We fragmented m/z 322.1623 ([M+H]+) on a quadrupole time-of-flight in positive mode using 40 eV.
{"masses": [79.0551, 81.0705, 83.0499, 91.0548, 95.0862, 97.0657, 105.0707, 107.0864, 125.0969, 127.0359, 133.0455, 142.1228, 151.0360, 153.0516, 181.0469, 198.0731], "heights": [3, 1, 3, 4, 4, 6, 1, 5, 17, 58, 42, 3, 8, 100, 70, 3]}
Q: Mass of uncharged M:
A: 321.1540
Q: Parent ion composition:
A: C18H22F2NO2+
Q: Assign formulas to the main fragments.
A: 181.0469 C10H7F2O+, 153.0516 C9H7F2+, 151.0360 C9H5F2+, 127.0359 C7H5F2+, 125.0969 C8H13O+
Q: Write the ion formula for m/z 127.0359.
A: C7H5F2+
Q: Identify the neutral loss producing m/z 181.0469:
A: C8H15NO
Q: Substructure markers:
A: 91.0548 = benzyl/tropylium
Q: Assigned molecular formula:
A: C18H21F2NO2
Q: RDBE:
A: 8
Q: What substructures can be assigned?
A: amide, benzene ring, aryl fluoride
Q: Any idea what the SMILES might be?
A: C1C(C(=O)NC2C3CCOC3C2(C)C)C1c1c(F)cccc1F
